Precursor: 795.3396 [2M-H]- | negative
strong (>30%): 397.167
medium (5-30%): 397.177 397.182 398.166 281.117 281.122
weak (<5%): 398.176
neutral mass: 398.1743
formula: C24H22N4O2
instrument: Bruker timsTOF Pro 2
collision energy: 40 eV
ccs: 292.4
